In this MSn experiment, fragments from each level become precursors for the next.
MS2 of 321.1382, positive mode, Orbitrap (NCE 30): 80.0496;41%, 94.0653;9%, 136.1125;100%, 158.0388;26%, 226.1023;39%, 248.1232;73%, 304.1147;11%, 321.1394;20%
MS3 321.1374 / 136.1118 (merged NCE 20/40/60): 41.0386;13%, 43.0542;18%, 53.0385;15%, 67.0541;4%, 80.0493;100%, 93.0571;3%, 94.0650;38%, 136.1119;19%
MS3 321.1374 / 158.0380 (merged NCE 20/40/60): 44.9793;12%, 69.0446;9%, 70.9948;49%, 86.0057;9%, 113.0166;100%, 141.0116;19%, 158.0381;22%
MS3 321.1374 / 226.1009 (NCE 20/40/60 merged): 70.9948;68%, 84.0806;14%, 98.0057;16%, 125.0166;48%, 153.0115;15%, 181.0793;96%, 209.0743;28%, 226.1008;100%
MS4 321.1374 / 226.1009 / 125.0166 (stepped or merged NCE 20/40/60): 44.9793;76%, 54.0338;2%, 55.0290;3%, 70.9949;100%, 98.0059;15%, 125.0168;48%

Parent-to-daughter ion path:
C15H21N4O2S+, minus C6H7N3O2S gives C9H14N+
C15H21N4O2S+, minus C10H13NO gives C5H8N3OS+
C15H21N4O2S+, minus C5H5NO gives C10H16N3OS+, minus C5H11NO gives C5H5N2S+
Adduct: [M+H]+
Formula: C15H20N4O2S
Smiles: C(C(C)C)C(C(=O)Nc1nc(CC(N)=O)cs1)n1cccc1
